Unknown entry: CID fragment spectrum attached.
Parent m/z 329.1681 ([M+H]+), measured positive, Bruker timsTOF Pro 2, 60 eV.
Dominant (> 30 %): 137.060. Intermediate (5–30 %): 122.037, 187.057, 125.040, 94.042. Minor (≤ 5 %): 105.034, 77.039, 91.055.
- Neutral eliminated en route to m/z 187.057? C7H14N2O
- Provide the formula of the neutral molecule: C16H22F2N2O3
- Substructures: amide, methoxy, tertiary amine, benzene ring, piperidine
- Give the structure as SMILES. CNC(=O)C1CCCN(Cc2ccc(OC)c(OC(F)F)c2)C1
- So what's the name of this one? 1-{[3-(difluoromethoxy)-4-methoxyphenyl]methyl}-N-methylpiperidine-3-carboxamide
